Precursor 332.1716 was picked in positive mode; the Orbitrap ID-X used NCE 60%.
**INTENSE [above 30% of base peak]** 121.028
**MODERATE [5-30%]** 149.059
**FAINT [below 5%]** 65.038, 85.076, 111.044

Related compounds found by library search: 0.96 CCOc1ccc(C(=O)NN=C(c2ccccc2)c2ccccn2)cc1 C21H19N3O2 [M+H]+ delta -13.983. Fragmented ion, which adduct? [M+H]+. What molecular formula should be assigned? C16H21N5O3. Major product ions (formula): 149.059 C9H9O2+; 121.028 C7H5O2+. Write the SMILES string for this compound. CCOc1ccc(C(=O)NCc2nc(OC)nc(N(C)C)n2)cc1.
